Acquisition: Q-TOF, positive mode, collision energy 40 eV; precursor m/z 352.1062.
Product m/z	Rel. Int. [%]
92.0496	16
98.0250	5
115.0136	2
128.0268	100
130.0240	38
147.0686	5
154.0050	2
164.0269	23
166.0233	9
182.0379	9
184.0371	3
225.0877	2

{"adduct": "[M+H]+", "neutral_mass": "351.0986", "fragments": "164.0269 C9H7ClN+; 128.0268 C6H7ClN+; 92.0496 C6H6N+", "formula": "C16H18ClN3O4", "rdbe": "9", "smiles": "CCCCN1C(=O)C(=O)N(CCC(=O)Nc2ccccc2Cl)C1=O"}
